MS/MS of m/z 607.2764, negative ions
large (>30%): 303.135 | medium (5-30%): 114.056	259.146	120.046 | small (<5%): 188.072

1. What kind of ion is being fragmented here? [2M-H]-
2. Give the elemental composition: C16H20N2O4
3. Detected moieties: carboxylic acid; amide; benzene ring
4. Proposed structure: O=C(CCCNC(=O)c1ccccc1)NC(C(=O)O)C1CC1
5. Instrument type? Bruker timsTOF Pro 2
6. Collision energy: stepped 20/40/60 eV
7. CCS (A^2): 241.6
